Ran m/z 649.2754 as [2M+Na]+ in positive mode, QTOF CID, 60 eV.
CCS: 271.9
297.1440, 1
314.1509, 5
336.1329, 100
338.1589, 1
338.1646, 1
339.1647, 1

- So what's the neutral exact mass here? 313.1426
- Determine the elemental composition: C17H19N3O3
